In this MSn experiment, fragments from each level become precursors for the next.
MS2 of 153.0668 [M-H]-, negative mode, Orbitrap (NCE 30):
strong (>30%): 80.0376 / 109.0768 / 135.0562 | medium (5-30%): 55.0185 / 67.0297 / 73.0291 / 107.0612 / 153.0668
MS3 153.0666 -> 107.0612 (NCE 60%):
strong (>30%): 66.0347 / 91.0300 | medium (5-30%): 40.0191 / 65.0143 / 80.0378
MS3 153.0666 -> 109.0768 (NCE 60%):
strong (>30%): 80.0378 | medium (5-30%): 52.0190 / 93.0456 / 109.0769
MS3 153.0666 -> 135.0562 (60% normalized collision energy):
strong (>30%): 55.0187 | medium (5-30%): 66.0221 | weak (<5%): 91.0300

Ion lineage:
C7H9N2O2- -(CH2O2)-> C6H7N2-
C7H9N2O2- -(CO2)-> C6H9N2-
C7H9N2O2- -(H2O)-> C7H7N2O-
formula: C7H10N2O2
class: Azoles
smiles: CC(Cc1cnc[nH]1)C(=O)O
